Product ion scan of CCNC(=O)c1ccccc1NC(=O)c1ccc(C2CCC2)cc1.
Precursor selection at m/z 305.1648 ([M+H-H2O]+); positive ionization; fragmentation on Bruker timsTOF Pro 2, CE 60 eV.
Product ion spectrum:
-----
mz 92.050 intens 36 = C6H6N+
mz 103.055 intens 18 = C8H7+
mz 120.045 intens 16 = C7H6NO+
mz 130.065 intens 80 = C9H8N+
mz 131.051 intens 39 = C9H7O+
mz 145.040 intens 28 = C8H5N2O+
mz 205.077 intens 10 = C14H9N2+
mz 206.084 intens 11 = C14H10N2+
mz 206.097 intens 36 = C15H12N+
mz 231.093 intens 34 = C16H11N2+
mz 234.080 intens 29 = C15H10N2O+
mz 249.103 intens 100 = C16H13N2O+
-----
